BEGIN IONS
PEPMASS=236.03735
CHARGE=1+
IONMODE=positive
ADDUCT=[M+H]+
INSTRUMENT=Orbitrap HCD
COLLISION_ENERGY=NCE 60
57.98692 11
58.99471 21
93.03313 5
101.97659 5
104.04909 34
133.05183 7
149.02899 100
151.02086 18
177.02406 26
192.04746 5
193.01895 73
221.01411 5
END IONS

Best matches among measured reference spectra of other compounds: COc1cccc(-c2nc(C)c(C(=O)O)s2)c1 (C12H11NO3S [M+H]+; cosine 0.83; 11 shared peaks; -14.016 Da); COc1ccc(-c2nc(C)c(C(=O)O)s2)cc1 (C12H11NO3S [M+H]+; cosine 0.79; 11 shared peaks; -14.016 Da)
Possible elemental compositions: C11H9NO3S (-1.0 ppm), C6H10ClN5OS (+2.6 ppm), C5H12Cl2FN3O2 (+4.3 ppm); 9 CHNOPSFCl formulas within 5 ppm
Which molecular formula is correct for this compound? C11H9NO3S
Annotated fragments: 221.01411 C10H7NO3S+, 193.01895 C9H7NO2S+, 192.04746 C10H10NOS+, 177.02406 C9H7NOS+, 149.02899 C8H7NS+
functional_groups: carboxylic acid, methoxy, benzene ring, thiazole
What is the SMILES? n1cc(C(=O)O)sc1-c1ccc(OC)cc1
